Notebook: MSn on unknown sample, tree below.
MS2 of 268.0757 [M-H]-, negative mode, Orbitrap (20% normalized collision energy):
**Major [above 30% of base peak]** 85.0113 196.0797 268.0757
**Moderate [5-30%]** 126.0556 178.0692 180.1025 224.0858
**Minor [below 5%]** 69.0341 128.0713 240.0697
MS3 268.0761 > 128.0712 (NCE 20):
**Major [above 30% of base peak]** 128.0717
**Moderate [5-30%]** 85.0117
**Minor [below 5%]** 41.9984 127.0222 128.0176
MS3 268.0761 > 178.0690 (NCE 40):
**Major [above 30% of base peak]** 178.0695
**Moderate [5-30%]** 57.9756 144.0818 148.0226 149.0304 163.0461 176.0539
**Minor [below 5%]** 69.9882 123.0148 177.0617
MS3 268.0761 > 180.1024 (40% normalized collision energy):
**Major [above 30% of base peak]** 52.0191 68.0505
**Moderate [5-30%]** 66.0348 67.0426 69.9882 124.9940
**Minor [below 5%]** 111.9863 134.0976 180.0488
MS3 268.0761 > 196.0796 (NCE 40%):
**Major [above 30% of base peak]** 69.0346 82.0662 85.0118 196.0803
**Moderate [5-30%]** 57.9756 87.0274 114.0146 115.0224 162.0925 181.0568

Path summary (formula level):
C11H14N3O3S- -(C5H4N2OS)-> C6H10NO2-
Formula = C11H15N3O3S
Smiles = CCc1nnsc1C(=O)N1CCCC(C(=O)O)C1
